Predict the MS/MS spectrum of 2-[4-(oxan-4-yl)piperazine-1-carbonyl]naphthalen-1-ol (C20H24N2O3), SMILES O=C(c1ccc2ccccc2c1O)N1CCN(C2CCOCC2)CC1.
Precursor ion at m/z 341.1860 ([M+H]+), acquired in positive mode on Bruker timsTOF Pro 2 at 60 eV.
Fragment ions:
171.149 8 C9H19N2O+
171.045 48 C11H7O2+
143.049 64 C10H7O+
115.055 100 C9H7+
99.092 17 C5H11N2+
87.092 11 C4H11N2+
